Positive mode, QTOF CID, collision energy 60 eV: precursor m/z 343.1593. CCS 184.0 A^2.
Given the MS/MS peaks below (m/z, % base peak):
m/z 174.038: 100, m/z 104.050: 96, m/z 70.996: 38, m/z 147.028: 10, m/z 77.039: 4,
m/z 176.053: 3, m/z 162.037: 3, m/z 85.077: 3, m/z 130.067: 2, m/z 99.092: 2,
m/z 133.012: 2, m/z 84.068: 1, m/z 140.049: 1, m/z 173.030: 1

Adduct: [M+H]+
Formula: C18H22N4OS
Smiles: c1ccccc1-c1nc(CN2CCN(C(=O)NC3CC3)CC2)cs1
